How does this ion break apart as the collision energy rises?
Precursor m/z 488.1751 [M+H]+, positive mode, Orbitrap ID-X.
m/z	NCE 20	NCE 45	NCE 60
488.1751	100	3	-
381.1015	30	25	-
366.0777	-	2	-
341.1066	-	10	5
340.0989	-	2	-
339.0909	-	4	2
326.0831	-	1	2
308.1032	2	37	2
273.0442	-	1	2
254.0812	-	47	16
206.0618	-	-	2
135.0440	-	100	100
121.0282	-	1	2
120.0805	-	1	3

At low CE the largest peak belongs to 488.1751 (C26H26N5O3S+); by high CE, 135.0440 (C8H7O2+) is largest.
Q: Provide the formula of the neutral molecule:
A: C26H25N5O3S
Q: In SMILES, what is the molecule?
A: c1cc(NC(=O)c2ccccc2OC)ccc1-c1nnc(SCC(=O)Nc2ccc(C)cc2)n1C
Q: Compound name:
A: 2-methoxy-N-[4-(4-methyl-5-{[2-oxo-2-(4-toluidino)ethyl]sulfanyl}-4H-1,2,4-triazol-3-yl)phenyl]benzamide
